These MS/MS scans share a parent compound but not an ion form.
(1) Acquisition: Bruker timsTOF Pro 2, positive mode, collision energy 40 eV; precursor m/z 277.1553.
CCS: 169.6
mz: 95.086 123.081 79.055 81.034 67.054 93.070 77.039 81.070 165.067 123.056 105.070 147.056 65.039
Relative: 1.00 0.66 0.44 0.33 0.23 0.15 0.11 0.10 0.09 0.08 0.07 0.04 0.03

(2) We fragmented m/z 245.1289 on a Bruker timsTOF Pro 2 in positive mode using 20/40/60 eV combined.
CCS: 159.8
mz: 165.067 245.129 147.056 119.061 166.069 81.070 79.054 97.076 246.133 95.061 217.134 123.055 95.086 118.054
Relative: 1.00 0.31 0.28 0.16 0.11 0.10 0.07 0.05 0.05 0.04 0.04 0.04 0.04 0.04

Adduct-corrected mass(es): 276.1480 from 277.1553 as [M+H]+, 276.1478 from 245.1289 as [M+H-CH3OH]+.
{"formula": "C15H20N2O3", "fragments": "from the [M+H-CH3OH]+ precursor, 165.067 C8H9N2O2+; 147.056 C8H7N2O+; 119.061 C7H7N2+; 81.070 C6H9+; 79.054 C6H7+", "smiles": "COC(=O)c1[nH]c(C)cc1NC(=O)C1C2CCCCC21"}
